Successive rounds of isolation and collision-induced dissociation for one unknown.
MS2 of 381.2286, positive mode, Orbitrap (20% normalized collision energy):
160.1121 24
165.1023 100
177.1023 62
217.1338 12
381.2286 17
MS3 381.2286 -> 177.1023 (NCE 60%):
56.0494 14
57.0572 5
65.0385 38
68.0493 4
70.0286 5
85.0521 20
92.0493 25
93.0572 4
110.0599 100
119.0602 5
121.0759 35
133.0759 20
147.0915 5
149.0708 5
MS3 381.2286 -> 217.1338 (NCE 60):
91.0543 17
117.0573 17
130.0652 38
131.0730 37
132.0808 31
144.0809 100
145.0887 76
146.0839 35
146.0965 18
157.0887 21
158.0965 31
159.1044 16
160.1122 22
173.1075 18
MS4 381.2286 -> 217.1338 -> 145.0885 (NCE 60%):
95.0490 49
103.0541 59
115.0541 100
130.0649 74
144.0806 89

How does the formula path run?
C22H29N4O2+ -(C12H16N2O)-> C10H13N2O+
C22H29N4O2+ -(C9H12N2O)-> C13H17N2O+ -(C3H6NO)-> C10H11N+
- Adduct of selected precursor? [M+H]+
- Assigned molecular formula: C22H28N4O2
- Translate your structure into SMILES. CN(C)c1ccc(C2(C(=O)NCc3cccnc3N3CCOCC3)CC2)cc1
